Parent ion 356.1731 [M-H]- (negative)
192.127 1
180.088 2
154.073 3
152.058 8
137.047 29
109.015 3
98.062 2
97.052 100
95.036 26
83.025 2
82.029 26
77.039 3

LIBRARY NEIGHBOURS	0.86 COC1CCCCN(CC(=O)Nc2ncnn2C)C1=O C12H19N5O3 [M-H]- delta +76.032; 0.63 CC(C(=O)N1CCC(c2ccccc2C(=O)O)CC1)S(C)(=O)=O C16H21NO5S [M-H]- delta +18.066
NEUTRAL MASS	357.1801
FORMULA	C18H23N5O3
NAME	2-[3-(benzyloxy)-2-oxoazepan-1-yl]-N-(1-methyl-1H-1,2,4-triazol-5-yl)acetamide
SMILES	Cn1ncnc1NC(=O)CN1CCCCC(OCc2ccccc2)C1=O
INSTRUMENT	Bruker timsTOF Pro 2
COLLISION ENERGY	60 eV
CCS	187.4
